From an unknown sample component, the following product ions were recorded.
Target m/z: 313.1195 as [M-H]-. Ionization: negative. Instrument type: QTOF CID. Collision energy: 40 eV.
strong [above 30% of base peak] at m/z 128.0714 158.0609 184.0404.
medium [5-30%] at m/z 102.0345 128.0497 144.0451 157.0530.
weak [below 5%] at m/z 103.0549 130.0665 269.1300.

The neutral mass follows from [M-H]- as 313.1195 + 1.0073 = 314.1268 Da.
10 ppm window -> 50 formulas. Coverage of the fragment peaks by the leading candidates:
C17H18N2O4 +0.4 ppm, 100%
C10H18N8O2S -1.8 ppm, 100%
C10H15FN8O3 +5.3 ppm, 100%
Fragment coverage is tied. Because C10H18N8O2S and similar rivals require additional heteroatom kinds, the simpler C17H18N2O4 is chosen (+0.4 ppm; RDBE 10).
Annotated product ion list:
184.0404 C11H6NO2-, loss of C6H11NO2
158.0609 C10H8NO-, loss of C7H9NO3
157.0530 C10H7NO-, loss of C7H10NO3
144.0451 C9H6NO-, loss of C8H11NO3
128.0714 C6H10NO2-, loss of C11H7NO2
128.0497 C9H6N-, loss of C8H11NO4
So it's c12ccccc1n(CC(=O)N1CCCC(C(=O)O)C1)ccc2=O, which fits C17H18N2O4.
